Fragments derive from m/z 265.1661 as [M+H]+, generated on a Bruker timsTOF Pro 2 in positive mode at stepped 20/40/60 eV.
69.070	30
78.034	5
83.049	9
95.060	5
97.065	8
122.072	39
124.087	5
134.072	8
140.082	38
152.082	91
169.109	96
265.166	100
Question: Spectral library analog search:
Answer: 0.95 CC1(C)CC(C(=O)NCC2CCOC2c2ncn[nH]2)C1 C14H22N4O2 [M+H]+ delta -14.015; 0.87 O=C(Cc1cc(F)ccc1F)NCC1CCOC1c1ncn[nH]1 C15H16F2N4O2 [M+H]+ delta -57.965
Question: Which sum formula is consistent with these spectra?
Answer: C13H20N4O2
Question: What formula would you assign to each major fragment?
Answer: 169.109 C7H13N4O+, 152.082 C7H10N3O+, 122.072 C6H8N3+
Question: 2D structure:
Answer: O=C(NCC1CCOC1c1ncn[nH]1)C1CCCC1
